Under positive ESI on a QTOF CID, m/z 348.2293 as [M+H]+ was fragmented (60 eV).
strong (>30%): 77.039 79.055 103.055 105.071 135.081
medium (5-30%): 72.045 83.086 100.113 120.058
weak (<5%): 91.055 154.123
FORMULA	C19H29N3O3
SMILES	COc1ccccc1C(C)NC(=O)NCCC(=O)NC1CCCCC1
